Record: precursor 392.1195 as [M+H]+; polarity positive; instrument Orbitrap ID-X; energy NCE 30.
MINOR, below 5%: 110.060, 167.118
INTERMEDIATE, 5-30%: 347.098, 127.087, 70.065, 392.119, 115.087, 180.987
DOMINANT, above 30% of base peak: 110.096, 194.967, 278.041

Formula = C19H22ClN3O2S
Groups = amide; tertiary amine; benzene ring; piperidine; pyrrolidine; thiophene; aryl chloride
Smiles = NC(=O)C1CCCN1C1CCN(C(=O)c2cc3c(Cl)cccc3s2)CC1
